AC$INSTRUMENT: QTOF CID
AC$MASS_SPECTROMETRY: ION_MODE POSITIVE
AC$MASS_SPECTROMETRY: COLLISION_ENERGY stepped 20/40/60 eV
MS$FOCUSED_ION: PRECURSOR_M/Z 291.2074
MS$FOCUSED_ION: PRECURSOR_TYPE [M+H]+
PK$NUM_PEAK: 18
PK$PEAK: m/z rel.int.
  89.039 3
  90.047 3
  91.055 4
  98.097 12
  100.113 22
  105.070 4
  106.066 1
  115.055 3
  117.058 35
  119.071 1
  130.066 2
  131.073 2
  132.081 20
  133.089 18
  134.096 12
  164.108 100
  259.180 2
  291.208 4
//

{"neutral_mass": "290.1994", "candidate_formulas": "C17H26N2O2 (+2.4 ppm), C15H31O3P (-3.3 ppm), C16H31ClO2 (-3.9 ppm), C10H23FN8O (+7.7 ppm); 8 CHNOPSFCl formulas within 10 ppm", "formula": "C17H26N2O2", "groups": "amide; methoxy; aniline nitrogen; benzene ring; piperidine", "smiles": "COCc1cccc(NC(C)C(=O)N2CCC(C)CC2)c1"}
